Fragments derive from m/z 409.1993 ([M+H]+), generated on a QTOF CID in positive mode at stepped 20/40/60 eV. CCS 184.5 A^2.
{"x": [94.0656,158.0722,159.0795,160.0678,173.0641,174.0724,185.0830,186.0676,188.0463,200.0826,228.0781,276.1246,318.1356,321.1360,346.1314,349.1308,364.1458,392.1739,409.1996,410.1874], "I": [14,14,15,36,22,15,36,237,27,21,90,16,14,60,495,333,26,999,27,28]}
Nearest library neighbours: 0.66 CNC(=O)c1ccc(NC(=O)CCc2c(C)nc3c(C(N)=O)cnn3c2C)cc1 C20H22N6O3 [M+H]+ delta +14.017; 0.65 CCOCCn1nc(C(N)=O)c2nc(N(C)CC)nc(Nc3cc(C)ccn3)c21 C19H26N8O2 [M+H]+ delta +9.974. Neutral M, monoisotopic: 408.1910. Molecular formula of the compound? C21H24N6O3. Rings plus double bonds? 13. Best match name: 6-(2-{[3-(ethylcarbamoyl)phenyl]carbamoyl}ethyl)-5,7-dimethylpyrazolo[1,5-a]pyrimidine-3-carboxamide. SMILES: C(Cc1c(C)nc2c(C(N)=O)cnn2c1C)C(=O)Nc1cccc(C(=O)NCC)c1.
